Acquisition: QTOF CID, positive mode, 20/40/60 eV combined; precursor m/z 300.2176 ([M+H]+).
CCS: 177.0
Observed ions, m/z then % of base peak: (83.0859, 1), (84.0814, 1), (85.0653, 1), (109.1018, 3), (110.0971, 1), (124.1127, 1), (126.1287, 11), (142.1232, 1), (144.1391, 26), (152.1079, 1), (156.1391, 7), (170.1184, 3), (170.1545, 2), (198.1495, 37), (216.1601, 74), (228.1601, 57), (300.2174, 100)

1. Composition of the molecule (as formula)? C16H29NO4
2. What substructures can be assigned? amide; alcohol; pyrrolidine
3. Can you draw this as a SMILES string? CC(C)C1(CO)CCN(C(=O)CCOC2CCOCC2)C1
